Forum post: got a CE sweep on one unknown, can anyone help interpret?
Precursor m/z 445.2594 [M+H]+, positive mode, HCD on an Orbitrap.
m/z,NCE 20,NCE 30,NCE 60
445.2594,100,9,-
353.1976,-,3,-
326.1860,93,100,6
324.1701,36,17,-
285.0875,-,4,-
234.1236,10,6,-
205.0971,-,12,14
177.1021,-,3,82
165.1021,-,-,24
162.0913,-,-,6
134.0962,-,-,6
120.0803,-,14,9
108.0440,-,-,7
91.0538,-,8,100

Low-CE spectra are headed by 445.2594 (C27H33N4O2+); high-CE spectra are headed by 91.0538 (C7H7+).
1. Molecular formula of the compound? C27H32N4O2
2. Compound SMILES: Cc1ccc(NC(=O)Cn2c(C(C)C)nc3c(c2=O)CN(Cc2ccccc2)CC3)cc1C
